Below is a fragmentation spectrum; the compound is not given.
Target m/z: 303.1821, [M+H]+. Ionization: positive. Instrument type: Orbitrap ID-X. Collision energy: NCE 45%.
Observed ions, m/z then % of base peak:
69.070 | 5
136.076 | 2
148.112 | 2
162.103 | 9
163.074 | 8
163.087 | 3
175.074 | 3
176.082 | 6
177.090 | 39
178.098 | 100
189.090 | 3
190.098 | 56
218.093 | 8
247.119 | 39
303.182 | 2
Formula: C16H22N4O2
Smiles: c12c(C)cc(C)nc1n(C)nc2OCC(=O)N1CCC1(C)C
